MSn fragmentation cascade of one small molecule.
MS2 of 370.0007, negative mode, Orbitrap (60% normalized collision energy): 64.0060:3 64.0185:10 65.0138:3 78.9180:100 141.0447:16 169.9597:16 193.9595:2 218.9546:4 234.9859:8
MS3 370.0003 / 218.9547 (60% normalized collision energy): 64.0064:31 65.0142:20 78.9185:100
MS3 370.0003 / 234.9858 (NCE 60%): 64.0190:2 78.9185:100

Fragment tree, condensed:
C17H13BrN3S-, minus C8H9NS gives C9H4BrN2-
C17H13BrN3S-, minus C7H5NS gives C10H8BrN2-
{"adduct": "[M-H]-", "formula": "C17H14BrN3S", "smiles": "Cc1c(C(=S)Nc2ccccc2)cnn1-c1ccc(Br)cc1"}
